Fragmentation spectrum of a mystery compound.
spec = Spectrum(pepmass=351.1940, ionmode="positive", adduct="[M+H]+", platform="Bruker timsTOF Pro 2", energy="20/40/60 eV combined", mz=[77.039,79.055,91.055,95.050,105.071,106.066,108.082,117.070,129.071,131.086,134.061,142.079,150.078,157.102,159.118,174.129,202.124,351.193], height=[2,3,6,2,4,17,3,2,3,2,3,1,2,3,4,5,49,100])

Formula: C19H22N6O
Smiles: C1CCCC1C(=O)Nc1cccc(CNc2ncnc3c2cnn3C)c1
